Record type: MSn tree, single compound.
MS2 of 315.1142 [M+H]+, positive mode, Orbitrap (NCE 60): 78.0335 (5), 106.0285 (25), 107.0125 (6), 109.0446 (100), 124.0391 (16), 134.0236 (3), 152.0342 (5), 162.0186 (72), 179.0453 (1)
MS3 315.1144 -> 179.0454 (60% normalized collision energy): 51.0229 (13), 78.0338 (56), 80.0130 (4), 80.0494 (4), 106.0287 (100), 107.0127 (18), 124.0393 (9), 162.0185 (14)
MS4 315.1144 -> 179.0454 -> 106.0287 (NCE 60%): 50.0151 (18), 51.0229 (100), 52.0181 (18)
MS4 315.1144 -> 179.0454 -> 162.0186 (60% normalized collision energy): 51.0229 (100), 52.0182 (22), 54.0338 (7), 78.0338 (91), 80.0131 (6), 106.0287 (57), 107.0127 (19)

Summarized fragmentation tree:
C17H16FN2O3+ -(C9H9F)-> C8H7N2O3+ -(C2H3NO2)-> C6H4NO+
C17H16FN2O3+ -(C9H9F)-> C8H7N2O3+ -(H3N)-> C8H4NO3+
Neutral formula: C17H15FN2O3. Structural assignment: c1cc(F)cc(C(C)CNC(=O)c2cccc3[nH]c(=O)oc23)c1.
